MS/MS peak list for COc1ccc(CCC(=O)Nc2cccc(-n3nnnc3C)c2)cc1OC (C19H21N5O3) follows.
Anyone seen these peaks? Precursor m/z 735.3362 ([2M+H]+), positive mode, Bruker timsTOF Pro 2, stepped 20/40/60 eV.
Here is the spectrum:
large: 148.088,151.076,368.172. medium: 325.155. small: 147.080,176.094,193.086,322.154.
